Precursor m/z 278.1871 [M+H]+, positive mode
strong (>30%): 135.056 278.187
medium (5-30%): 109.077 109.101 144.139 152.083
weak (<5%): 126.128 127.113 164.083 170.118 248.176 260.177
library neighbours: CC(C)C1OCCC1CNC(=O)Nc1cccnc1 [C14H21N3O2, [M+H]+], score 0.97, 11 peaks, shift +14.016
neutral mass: 277.1790
formula: C15H23N3O2
smiles: Cc1cncc(NC(=O)NCC2CCOC2C(C)C)c1
name: 1-(5-methylpyridin-3-yl)-3-{[2-(propan-2-yl)oxolan-3-yl]methyl}urea
instrument: Bruker timsTOF Pro 2
collision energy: 20 eV
ccs: 175.5
